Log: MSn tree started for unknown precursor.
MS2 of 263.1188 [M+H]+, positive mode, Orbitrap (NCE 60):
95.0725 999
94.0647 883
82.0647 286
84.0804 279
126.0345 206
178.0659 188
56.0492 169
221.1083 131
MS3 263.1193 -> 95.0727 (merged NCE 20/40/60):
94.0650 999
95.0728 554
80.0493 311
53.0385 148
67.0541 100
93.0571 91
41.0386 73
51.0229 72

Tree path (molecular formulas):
C14H16FN2O2+ -(C8H7FNO2)-> C6H9N+
Formula	C14H15FN2O2
Smiles	CC(=O)N1CCC(c2noc3ccc(F)cc23)CC1
